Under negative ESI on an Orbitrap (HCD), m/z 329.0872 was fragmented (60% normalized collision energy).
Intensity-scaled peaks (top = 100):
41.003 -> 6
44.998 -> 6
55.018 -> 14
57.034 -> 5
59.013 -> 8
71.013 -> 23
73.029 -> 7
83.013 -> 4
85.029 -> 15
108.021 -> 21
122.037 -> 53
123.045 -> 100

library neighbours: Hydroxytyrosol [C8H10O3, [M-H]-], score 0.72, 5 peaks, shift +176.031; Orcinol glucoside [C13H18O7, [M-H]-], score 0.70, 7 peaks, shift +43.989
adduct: [M-H]-
candidate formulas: C8H19FN6O3S2 (+0.2 ppm), C9H23N4O3PS2 (-1.3 ppm), C14H18O9 (-1.8 ppm); 37 CHNOPSFCl formulas within 5 ppm
formula: C14H18O9
fragments: 123.045 C7H7O2-; 122.037 C7H6O2-; 108.021 C6H4O2-; 85.029 C4H5O2-; 73.029 C3H5O2-; 71.013 C3H3O2-; 59.013 C2H3O2-; 55.018 C3H3O-
np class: Shikimates and Phenylpropanoids / Phenolic acids (C6-C1)
smiles: O=C(O)Cc1cc(O)ccc1OC1OC(CO)C(O)C(O)C1O
name: Phaseoloidin
main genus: Entada
